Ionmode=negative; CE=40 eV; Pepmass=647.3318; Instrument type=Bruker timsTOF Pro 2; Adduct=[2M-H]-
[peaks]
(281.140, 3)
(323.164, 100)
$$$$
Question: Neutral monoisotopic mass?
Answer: 324.1699
Question: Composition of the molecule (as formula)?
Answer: C17H20N6O
Question: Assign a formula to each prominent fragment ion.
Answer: 323.164 C17H19N6O-
Question: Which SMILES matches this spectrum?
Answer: CN(Cc1cc(=O)[nH]c(N)n1)C1CCN(c2ccc(C#N)cc2)C1
